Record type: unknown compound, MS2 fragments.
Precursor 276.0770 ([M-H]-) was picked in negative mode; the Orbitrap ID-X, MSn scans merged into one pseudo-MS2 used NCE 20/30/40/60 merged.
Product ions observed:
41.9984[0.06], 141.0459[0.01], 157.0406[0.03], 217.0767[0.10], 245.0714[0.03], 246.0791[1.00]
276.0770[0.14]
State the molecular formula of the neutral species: C16H11N3O2
Tentative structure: O=Nc1c(-c2c(O)[nH]c3ccccc23)[nH]c2ccccc12
Name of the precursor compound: INDIRUBIN-3'-MONOXIME
